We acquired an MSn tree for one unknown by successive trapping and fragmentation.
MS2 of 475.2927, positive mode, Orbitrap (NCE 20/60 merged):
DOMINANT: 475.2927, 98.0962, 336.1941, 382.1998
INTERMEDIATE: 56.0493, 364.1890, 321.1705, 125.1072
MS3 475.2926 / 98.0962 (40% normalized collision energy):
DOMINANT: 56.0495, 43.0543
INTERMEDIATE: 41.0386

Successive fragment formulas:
C26H35N8O+, minus C20H23N7O gives C6H12N+
{"adduct": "[M+H]+", "formula": "C26H34N8O", "class": "Piperazines", "name": "Lerociclib", "smiles": "CC(C)N1CCN(c2ccc(Nc3ncc4cc5n(c4n3)C3(CCCCC3)CNC5=O)nc2)CC1"}
